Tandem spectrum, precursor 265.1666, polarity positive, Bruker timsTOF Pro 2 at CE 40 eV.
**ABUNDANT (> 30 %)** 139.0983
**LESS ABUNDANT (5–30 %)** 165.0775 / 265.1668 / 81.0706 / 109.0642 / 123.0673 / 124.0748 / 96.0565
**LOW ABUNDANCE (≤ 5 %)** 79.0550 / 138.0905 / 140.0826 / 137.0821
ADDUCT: [M+H]+
PRECURSOR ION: C13H21N4O2+
FORMULA: C13H20N4O2
RDBE: 6
SMILES: CN(C)c1ncncc1NC(=O)C1CCCOCC1
